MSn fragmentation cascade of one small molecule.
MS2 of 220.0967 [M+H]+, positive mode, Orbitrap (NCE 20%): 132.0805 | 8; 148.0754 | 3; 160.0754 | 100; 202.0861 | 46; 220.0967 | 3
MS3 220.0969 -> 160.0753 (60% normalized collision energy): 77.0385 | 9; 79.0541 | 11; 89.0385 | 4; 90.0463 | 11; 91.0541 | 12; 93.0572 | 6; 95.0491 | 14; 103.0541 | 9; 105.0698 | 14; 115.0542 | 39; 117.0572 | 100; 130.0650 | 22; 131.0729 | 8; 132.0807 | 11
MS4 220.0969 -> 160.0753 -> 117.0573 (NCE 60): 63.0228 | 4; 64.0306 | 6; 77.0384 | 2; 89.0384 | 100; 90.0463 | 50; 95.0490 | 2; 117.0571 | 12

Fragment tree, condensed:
C12H14NO3+ -(C2H4O2)-> C10H10NO+ -(C2H3O)-> C8H7N+
Give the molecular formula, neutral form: C12H13NO3. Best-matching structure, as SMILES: O=C(O)CCN1C(=O)CCc2ccccc21.
